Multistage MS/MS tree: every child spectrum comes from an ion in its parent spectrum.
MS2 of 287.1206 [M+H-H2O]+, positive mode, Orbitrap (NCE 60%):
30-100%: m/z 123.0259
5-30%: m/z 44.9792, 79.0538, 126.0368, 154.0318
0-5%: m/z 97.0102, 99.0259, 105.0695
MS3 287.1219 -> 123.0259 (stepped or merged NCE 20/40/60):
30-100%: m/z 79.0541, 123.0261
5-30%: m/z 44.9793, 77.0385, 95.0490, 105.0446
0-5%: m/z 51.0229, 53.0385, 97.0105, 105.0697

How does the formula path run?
C16H19N2OS+ -(C9H12N2O)-> C7H7S+
Formula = C16H20N2O2S
Smiles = O=C(NCCc1ccccc1)NCCC(O)c1ccsc1
